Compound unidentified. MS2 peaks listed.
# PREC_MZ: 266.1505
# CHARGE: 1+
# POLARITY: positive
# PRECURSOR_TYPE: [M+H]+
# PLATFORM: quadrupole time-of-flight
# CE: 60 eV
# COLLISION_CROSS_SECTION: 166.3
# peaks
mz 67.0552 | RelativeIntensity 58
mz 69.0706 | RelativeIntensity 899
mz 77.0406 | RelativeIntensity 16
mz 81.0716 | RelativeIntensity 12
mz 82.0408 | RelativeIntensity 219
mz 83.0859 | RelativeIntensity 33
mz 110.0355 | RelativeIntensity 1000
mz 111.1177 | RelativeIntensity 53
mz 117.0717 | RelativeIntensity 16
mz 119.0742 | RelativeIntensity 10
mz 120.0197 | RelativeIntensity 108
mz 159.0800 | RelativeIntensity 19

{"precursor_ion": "C13H20N3O3+", "fragments": "110.0355 C4H4N3O+, 82.0408 C3H4N3+, 69.0706 C5H9+", "formula": "C13H19N3O3", "smiles": "CC1(C(=O)Nc2cc(C(=O)O)[nH]n2)CCCCCC1"}
